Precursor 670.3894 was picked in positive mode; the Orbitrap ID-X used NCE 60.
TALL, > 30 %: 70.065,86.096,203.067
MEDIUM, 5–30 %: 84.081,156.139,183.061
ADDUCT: [M+H]+
NEUTRAL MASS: 669.3814
FORMULA: C35H49F2N7O4
FRAGMENTS: 203.067 C13H9F2+; 183.061 C13H8F+; 86.096 C5H12N+; 84.081 C5H10N+; 70.065 C4H8N+
CLASS: Organic acids and derivatives > Carboxylic acids and derivatives > Amino acids, peptides, and analogues
GROUPS: amide, guanidine, benzene ring, aryl fluoride
SMILES: CCC(CC)(NC(=O)C(C)C)C(=O)NC(CCCN=C(N)N)C(=O)NC1(C(=O)NC(c2ccc(F)cc2)c2ccc(F)cc2)CCCC1
